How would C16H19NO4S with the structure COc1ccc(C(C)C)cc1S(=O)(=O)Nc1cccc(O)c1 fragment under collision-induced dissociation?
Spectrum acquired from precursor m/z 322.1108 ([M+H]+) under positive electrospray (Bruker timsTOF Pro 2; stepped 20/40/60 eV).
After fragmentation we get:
(77.040 : 146) (C6H5+)
(80.050 : 248) (C5H6N+)
(81.058 : 101) (C5H7N+)
(91.055 : 430) (C7H7+)
(93.069 : 59)
(107.050 : 181) (C7H7O+)
(108.044 : 313) (C6H6NO+)
(109.052 : 999) (C6H7NO+)
(119.085 : 180) (C9H11+)
(121.102 : 66) (C9H13+)
(124.040 : 173)
(149.097 : 70) (C10H13O+)
(165.092 : 107)
(172.007 : 711) (C6H6NO3S+)
(213.059 : 473) (C10H13O3S+)
CCS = 173.8
